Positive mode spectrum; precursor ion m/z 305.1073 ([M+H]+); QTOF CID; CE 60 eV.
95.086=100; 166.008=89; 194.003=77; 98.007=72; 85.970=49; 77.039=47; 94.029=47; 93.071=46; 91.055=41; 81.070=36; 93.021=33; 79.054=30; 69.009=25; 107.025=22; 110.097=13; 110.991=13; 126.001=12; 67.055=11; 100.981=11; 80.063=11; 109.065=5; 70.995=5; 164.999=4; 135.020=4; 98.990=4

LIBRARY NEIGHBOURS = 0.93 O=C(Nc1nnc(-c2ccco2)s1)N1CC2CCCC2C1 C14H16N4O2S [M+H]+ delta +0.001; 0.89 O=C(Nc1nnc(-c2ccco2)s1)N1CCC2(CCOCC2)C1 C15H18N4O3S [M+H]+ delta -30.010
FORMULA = C14H16N4O2S
NAME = N-[5-(furan-2-yl)-1,3,4-thiadiazol-2-yl]-6-azaspiro[3.4]octane-6-carboxamide
SMILES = C1CCC12CCN(C(=O)Nc1nnc(-c3ccco3)s1)C2
